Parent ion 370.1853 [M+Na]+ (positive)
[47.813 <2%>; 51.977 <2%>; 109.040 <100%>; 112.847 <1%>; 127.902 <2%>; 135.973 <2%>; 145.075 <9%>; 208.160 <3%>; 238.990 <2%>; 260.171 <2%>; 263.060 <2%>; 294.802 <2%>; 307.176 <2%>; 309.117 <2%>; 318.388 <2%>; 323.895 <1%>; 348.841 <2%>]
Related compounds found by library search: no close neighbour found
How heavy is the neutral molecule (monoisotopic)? 347.1957
Formula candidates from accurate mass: C17H25N5O3 (+1.0 ppm), C17H33NO2S2 (+2.3 ppm), C12H26ClN9O (+3.4 ppm), C15H22FN9 (-6.2 ppm); 22 CHNOPSFCl formulas within 10 ppm
Molecular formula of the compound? C17H25N5O3
Groups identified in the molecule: amide, methoxy, pyrrolidine, pyrazole
Which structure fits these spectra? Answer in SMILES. COC1CC(c2nc(C)no2)N(C(=O)c2cc(C)n(C(C)(C)C)n2)C1
Instrument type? Bruker timsTOF Pro 2
Collision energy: 60 eV
Collision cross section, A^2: 194.6
